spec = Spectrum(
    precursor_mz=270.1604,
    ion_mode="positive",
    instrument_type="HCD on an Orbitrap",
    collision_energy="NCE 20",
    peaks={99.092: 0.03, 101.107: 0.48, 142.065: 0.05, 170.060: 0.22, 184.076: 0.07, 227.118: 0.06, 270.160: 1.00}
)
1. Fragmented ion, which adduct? [M+H]+
2. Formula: C16H19N3O
3. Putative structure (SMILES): CN1CCN(C(=O)Cc2cccc3ncccc23)CC1
